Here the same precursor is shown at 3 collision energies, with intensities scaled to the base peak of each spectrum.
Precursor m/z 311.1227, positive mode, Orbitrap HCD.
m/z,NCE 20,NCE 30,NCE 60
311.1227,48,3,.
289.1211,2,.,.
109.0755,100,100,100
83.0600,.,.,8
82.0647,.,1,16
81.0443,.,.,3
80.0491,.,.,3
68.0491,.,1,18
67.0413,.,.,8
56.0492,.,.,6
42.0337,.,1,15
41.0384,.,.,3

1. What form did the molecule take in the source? [M+H]+
2. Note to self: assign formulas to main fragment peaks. 109.0755 C6H9N2+; 42.0337 C2H4N+
3. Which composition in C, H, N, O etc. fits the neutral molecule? C13H13F3N6
4. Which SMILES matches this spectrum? Cn1cc(CCNc2nccn3nc(C(F)(F)F)cc23)cn1
